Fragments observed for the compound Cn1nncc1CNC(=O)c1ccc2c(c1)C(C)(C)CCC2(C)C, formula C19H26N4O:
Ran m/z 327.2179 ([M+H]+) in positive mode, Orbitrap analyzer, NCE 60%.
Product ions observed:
(68.0492 5)
(84.0554 100) (C3H6N3+)
(117.0695 3) (C9H9+)
(131.0853 15) (C10H11+)
(145.1010 16) (C11H13+)
(157.1010 3) (C12H13+)
(159.1166 4) (C12H15+)
(172.1245 13) (C13H16+)
(185.0961 4) (C13H13O+)
(200.1195 11)
(215.1430 96) (C15H19O+)
(269.1399 8) (C15H17N4O+)
(297.1712 32) (C17H21N4O+)
(311.1869 19) (C18H23N4O+)
(312.1946 6) (C18H24N4O+)
(327.2180 17) (C19H27N4O+)
